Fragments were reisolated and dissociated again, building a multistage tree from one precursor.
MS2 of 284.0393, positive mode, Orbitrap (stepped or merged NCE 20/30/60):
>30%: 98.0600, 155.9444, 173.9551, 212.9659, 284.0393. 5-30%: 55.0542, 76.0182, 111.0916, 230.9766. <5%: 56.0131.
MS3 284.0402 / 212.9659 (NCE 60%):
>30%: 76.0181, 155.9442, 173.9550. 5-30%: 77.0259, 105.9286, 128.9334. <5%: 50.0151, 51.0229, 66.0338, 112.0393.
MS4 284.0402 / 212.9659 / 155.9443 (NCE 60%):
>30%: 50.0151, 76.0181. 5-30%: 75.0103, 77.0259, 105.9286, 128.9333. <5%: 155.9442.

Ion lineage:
C11H15BrN3O+, minus C4H9N gives C7H6BrN2O+, minus C2H3NO gives C5H3BrN+
ADDUCT	[M+H]+
FORMULA	C11H14BrN3O
SMILES	CN(C(=O)N1CCCC1)c1ccc(Br)cn1
NAME	N-(5-bromopyridin-2-yl)-N-methylpyrrolidine-1-carboxamide
